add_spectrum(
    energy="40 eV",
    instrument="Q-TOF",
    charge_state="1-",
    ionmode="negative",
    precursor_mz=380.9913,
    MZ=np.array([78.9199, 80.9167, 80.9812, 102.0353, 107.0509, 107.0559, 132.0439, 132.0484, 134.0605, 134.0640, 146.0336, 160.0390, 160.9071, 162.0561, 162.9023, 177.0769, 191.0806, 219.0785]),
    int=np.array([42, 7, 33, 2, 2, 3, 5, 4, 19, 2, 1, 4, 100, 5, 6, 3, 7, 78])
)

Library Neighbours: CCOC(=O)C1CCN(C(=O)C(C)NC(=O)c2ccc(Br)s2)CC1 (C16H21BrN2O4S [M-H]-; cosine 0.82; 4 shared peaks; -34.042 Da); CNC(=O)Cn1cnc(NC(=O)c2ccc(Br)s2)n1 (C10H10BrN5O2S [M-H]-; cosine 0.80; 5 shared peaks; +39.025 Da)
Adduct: [M-H]-
Formula: C15H15BrN2O3S
Fragments: 219.0785 C11H11N2O3-; 162.0561 C9H8NO2-; 160.9071 C4H2BrS-; 160.0390 C9H6NO2-; 134.0605 C8H8NO-; 132.0439 C8H6NO-; 80.9812 C4HS-; 78.9199 Br-
Groups: amide; methoxy; benzene ring; thiophene; aryl bromide
Smiles: COc1cccc(CNC(=O)CNC(=O)c2ccc(Br)s2)c1
